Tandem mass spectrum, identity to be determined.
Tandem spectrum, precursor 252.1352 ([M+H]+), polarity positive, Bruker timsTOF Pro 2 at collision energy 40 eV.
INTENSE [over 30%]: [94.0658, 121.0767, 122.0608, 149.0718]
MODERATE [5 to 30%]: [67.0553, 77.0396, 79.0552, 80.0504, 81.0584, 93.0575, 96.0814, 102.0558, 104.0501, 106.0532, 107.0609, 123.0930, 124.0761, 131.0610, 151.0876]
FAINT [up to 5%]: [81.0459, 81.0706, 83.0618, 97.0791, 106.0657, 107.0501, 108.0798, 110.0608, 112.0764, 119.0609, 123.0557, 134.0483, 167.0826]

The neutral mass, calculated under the [M+H]+ assumption, is 252.1352 - 1.0073 = 251.1279 Da.
Tolerance 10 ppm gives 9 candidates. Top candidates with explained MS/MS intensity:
C12H17N3O3 +3.7 ppm, 84%
C10H14FN7 -6.2 ppm, 49%
C7H18ClN7O +7.1 ppm, 26%
The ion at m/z 149.0718 discriminates the candidates: C12H17N3O3 gives C8H9N2O+, while C10H14FN7 offers no subformula.
Record: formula C12H17N3O3; mass accuracy +3.7 ppm; RDBE 6; chosen by fragment support.
Annotated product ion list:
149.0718 C8H9N2O+, loss of C4H9NO2
131.0610 C8H7N2+, loss of C4H11NO3
123.0930 C7H11N2+, loss of C5H7NO3
121.0767 C7H9N2+, loss of C5H9NO3
104.0501 C7H6N+, loss of C5H12N2O3
Suggested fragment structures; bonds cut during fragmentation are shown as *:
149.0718 *C(=O)c1cncnc1C(C)C
123.0930 *c1cncnc1C(C)C
121.0767 *c1cncnc1C(C)C
Output: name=2-{N-methyl-1-[4-(propan-2-yl)pyrimidin-5-yl]formamido}propanoic acid; formula=C12H17N3O3; smiles=CC(C)c1ncncc1C(=O)N(C)C(C)C(=O)O
